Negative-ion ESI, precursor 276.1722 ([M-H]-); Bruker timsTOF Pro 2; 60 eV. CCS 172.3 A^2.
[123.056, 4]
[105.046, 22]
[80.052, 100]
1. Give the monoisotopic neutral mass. 277.1790
2. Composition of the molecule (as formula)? C15H23N3O2
3. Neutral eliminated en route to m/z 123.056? C9H15NO
4. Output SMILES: Cc1cc[nH]c1C(=O)NC1CCC(=O)NC1C(C)(C)C
